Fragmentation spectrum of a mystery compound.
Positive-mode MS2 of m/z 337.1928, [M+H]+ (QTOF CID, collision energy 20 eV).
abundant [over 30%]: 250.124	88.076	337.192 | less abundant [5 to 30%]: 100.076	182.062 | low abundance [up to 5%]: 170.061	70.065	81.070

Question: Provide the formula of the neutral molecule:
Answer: C18H25FN2O3
Question: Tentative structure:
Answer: CC1(N2CCOCC2)CCN(C(=O)COc2cccc(F)c2)CC1
